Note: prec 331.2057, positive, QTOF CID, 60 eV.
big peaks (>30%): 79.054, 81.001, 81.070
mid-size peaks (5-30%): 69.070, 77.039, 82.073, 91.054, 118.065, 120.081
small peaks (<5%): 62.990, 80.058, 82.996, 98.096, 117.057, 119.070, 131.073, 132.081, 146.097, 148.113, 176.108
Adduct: [M+H]+. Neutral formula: C16H30N2O3S. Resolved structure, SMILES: CCC1CCCCC1NC(=O)NC1CCC(S(C)(=O)=O)CC1.
